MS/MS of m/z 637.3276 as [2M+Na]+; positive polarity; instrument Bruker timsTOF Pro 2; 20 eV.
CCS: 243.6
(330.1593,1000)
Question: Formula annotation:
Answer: C16H22FN3O2
Question: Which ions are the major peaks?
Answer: 330.1593 C16H22FN3NaO2+
Question: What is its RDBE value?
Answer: 7
